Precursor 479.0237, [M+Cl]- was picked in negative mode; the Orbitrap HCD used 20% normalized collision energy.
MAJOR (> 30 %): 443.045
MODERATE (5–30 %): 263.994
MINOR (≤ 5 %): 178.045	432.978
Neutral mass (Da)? 444.0538
So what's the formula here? C17H15F3N4O3S2
What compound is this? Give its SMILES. Cc1nnc2sc(C(=O)NCc3ccc(S(=O)(=O)C(F)(F)F)cc3)c(N)c2c1C
